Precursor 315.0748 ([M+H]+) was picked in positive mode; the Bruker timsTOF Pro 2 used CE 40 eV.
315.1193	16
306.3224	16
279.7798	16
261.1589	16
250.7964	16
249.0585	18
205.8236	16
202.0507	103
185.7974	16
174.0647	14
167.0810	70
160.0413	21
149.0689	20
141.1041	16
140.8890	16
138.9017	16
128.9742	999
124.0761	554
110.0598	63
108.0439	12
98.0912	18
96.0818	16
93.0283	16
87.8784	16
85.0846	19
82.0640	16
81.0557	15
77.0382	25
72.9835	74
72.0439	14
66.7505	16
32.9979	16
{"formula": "C13H15ClN2O5", "fragments": "202.0507 C11H8NO3+, 167.0810 C8H11N2O2+, 128.9742 C5H2ClO2+, 124.0761 C7H10NO+, 72.9835 C3H2Cl+", "smiles": "C1C(C(=O)NC)CCC(C(=O)O)N1C(=O)c1ccc(Cl)o1", "name": "(2S,5S)-1-(5-chlorofuran-2-carbonyl)-5-(methylcarbamoyl)piperidine-2-carboxylic acid"}
